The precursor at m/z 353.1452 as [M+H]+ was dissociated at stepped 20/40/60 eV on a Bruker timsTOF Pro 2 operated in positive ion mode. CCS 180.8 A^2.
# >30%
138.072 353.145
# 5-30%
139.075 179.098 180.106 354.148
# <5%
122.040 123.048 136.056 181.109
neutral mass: 352.1369
candidate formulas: C10H21ClN8O4 (+1.4 ppm), C16H21FN4O2S (+2.8 ppm), C13H19F3N4O4 (+5.9 ppm); 76 CHNOPSFCl formulas within 10 ppm
formula: C16H21FN4O2S
smiles: c1cc(N2CCN(S(=O)(=O)c3cn(CCC)cn3)CC2)ccc1F
